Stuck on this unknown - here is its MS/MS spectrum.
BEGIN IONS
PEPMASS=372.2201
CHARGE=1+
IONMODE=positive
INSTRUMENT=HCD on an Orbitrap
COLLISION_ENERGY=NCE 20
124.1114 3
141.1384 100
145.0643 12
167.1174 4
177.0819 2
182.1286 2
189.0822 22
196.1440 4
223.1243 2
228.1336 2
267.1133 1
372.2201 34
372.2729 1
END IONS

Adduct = [M+H]+
Formula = C20H26FN5O
Smiles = Cc1nn(-c2ccc(F)cc2)cc1CNC(=O)NC1CCN2CCCCC12
